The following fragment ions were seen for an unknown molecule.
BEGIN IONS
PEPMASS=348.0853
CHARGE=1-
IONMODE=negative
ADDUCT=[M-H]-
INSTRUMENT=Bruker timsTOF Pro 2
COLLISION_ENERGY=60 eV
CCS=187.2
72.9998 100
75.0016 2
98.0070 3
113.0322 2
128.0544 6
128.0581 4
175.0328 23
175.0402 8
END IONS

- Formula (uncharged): C16H19N3O2S2
- Annotated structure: CC1(C)CN(C(=O)Nc2cc(-c3ccccc3)ns2)CCS1=O
